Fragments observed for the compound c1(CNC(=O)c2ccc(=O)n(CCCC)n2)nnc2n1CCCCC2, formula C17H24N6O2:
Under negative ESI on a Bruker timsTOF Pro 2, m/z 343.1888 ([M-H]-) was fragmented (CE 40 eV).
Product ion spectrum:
strong, 30-100% at m/z 151.087 [C8H11N2O-].
medium, 5-30% at m/z 181.099 [C9H13N2O2-], 180.090, 125.035 [C5H5N2O2-].
weak, 0-5% at m/z 244.120, 134.035 [C6H4N3O-], 270.103.
